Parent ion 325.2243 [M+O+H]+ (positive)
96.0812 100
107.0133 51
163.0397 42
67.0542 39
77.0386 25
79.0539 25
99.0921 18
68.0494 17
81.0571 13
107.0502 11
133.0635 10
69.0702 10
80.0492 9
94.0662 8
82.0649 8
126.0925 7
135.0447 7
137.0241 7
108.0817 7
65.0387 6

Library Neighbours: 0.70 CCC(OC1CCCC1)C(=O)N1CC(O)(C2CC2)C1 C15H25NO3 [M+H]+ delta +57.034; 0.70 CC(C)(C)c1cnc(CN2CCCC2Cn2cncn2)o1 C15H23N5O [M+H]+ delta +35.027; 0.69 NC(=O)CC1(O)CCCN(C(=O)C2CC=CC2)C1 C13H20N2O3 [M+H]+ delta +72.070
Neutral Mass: 308.2212
Formula: C16H28N4O2
Fragments: 96.0812 C6H10N+, 77.0386 C6H5+, 67.0542 C5H7+
Smiles: CC(C)Cc1noc(CNC2CCCC2N2CCC(O)C2)n1
Name: 1-[(1S,2R)-2-({[3-(2-methylpropyl)-1,2,4-oxadiazol-5-yl]methyl}amino)cyclopentyl]pyrrolidin-3-ol
Instrument: Bruker timsTOF Pro 2
Collision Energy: 60 eV
Ccs: 176.1
